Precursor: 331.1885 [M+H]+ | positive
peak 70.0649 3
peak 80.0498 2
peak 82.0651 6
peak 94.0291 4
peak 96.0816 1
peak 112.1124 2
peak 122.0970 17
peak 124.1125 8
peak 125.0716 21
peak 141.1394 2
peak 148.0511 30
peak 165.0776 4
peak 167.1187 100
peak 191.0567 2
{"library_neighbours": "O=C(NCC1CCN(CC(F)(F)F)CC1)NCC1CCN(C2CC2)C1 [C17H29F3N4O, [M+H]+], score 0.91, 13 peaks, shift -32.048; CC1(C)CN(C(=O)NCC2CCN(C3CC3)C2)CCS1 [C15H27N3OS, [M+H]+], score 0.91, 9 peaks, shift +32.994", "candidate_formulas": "C16H22N6O2 (+2.4 ppm), C11H23ClN10 (+5.0 ppm), C12H28ClFN4O3 (-6.6 ppm), C11H20F2N10 (-8.6 ppm), C10H27ClN6O4 (+9.1 ppm); 38 CHNOPSFCl formulas within 10 ppm", "formula": "C16H22N6O2", "fragments": "167.1187 C9H15N2O+; 148.0511 C7H6N3O+; 125.0716 C6H9N2O+", "diagnostic_ions": "70.0649 = pyrrolinium (proline/pyrrolidine immonium)", "smiles": "O=C(NCc1nc(-c2ccco2)n[nH]1)NCC1CCN(C2CC2)C1", "instrument": "Bruker timsTOF Pro 2", "collision_energy": "40 eV", "ccs": "177.9"}
